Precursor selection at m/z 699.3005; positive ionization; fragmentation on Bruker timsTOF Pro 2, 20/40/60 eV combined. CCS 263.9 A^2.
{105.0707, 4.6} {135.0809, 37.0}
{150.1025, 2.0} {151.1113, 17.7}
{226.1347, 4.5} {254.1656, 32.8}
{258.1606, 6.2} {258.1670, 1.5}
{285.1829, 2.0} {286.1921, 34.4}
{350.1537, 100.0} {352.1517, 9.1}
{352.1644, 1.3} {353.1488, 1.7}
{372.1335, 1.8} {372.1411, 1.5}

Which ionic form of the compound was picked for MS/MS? [2M+H]+. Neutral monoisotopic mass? 349.1460. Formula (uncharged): C17H23N3O3S. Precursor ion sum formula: C34H47N6O6S2+. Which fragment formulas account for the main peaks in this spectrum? 135.0809 C9H11O+, 105.0707 C8H9+. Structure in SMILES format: COc1ccc(C)cc1CS(=O)(=O)Cc1nnc(C2CCC2)n1C. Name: 3-cyclobutyl-5-{[(2-methoxy-5-methylphenyl)methanesulfonyl]methyl}-4-methyl-4H-1,2,4-triazole.
